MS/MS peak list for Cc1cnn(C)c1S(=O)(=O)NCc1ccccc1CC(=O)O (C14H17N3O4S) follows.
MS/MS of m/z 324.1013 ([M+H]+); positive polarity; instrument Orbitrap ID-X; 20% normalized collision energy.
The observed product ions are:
93.0698 5
97.0760 5
121.0647 38
131.0491 4
149.0597 68
159.0223 26
176.0489 100
306.0909 5
